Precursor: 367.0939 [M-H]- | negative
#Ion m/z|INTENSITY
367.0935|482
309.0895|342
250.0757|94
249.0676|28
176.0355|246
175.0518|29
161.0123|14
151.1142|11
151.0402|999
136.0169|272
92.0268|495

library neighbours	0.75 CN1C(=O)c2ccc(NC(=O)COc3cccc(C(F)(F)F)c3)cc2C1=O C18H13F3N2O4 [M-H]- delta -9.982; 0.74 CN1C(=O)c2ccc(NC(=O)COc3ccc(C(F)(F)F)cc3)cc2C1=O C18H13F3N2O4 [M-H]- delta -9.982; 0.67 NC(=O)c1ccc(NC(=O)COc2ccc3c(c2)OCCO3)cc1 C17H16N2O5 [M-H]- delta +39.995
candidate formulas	C19H16N2O6 (+0.9 ppm), C13H24ClF3O4S (-6.6 ppm), C10H18F5N4O3P (-6.8 ppm), C15H18ClFN6S (+6.9 ppm); 139 CHNOPSFCl formulas within 10 ppm
formula	C19H16N2O6
smiles	COC(=O)c1ccc(OCC(=O)Nc2ccc3c(c2)C(=O)N(C)C3=O)cc1
name	methyl 4-{[(2-methyl-1,3-dioxo-2,3-dihydro-1H-isoindol-5-yl)carbamoyl]methoxy}benzoate
instrument	Bruker timsTOF Pro 2
collision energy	stepped 20/40/60 eV
ccs	194.4
